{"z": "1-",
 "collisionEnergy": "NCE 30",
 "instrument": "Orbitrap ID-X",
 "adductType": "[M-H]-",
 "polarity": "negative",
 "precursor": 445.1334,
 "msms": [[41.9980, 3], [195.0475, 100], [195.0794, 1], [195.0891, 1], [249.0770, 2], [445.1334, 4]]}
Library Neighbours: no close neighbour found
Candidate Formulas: C19H29Cl2N4O2P (+0.4 ppm), C24H22N4O3S (-1.3 ppm), C19H25F2N2O6P (-2.6 ppm), C20H25ClF2N2O5 (-3.0 ppm); 133 CHNOPSFCl formulas within 5 ppm
Formula: C24H22N4O3S
Smiles: c1ncccc1-c1noc(Cc2ccccc2NS(=O)(=O)c2ccc3c(c2)CCCC3)n1
